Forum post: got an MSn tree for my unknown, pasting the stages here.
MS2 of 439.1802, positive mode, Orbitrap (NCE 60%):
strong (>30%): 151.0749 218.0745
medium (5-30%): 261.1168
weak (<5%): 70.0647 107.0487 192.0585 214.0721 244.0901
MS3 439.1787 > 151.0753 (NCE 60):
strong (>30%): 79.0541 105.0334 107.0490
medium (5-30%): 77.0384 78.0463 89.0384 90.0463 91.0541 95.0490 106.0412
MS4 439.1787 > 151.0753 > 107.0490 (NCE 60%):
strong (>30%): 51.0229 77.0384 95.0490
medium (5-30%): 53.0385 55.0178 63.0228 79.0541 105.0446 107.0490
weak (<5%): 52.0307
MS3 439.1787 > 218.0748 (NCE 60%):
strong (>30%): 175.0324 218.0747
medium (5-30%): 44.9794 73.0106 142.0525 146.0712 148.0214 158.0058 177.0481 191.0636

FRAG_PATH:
C23H27N4O3S+ -(C14H16N4OS)-> C9H11O2+ -(C2H4O)-> C7H7O+
C23H27N4O3S+ -(C12H15NO3)-> C11H12N3S+
- Ionized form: [M+H]+
- Elemental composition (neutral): C23H26N4O3S
- Compound: 2-(3,4-DIMETHOXYPHENYL)-1-{4-[5-(4-METHYL-1,3-THIAZOL-2-YL)PYRIDIN-2-YL]PIPERAZIN-1-YL}ETHAN-1-ONE
- SMILES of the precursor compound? COc1ccc(CC(=O)N2CCN(c3ccc(-c4nc(C)cs4)cn3)CC2)cc1OC
